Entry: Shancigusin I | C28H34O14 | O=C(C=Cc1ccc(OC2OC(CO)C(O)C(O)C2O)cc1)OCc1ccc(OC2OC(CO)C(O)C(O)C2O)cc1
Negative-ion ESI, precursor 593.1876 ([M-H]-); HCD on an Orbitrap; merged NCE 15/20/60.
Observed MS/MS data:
+++ (above 30% of base peak)	119.0495	163.0392	431.1339
+ (below 5%)	325.0919
